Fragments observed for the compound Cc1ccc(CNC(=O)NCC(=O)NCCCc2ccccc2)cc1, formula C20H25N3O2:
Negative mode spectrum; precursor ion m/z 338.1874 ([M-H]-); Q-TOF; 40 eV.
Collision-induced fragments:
strong (>30%): 191.1191 [C11H15N2O-]
medium (5-30%): 73.0409 [C2H5N2O-] 134.0968 [C9H12N-]
